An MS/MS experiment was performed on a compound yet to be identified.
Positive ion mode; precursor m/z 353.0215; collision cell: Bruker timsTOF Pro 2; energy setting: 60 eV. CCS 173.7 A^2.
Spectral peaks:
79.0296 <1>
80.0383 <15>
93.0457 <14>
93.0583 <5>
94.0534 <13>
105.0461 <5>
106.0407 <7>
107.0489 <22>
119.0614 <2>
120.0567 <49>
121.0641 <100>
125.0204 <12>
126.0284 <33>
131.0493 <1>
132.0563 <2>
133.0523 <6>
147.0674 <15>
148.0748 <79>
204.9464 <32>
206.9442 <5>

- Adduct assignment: [M+H]+
- Neutral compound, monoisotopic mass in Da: 352.0135
- Looking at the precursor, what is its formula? C14H12BrF2N4+
- Note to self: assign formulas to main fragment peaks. 204.9464 C7H4BrF2+; 148.0748 C7H8N4+; 147.0674 C7H7N4+; 133.0523 C6H5N4+; 126.0284 C7H4F2+; 125.0204 C7H3F2+; 120.0567 C6H6N3+
- Identify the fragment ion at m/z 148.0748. C7H8N4+
- Seeing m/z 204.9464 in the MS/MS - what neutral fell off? C7H8N4
- What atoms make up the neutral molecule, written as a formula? C14H11BrF2N4
- From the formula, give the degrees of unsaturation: 10
- What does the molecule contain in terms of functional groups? aniline nitrogen; benzene ring; pyridine; pyrazole; aryl fluoride; aryl bromide
- What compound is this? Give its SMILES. Cc1n[nH]c2ncc(NCc3ccc(Br)c(F)c3F)cc12
